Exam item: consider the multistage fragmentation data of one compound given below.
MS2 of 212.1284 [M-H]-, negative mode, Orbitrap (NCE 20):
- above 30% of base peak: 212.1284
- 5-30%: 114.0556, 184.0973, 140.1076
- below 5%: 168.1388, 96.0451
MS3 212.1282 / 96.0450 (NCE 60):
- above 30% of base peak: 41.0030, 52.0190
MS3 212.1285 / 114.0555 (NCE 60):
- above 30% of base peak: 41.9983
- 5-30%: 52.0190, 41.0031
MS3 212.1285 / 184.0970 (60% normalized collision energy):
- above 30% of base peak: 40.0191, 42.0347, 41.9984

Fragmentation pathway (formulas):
C11H18NO3-, minus C6H12O2 gives C5H6NO-
C11H18NO3-, minus C6H10O gives C5H8NO2-
C11H18NO3-, minus C2H4 gives C9H14NO3-
Identify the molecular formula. C11H19NO3
What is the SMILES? CC(C)C(C)C(=O)NC1(C(=O)O)CCC1
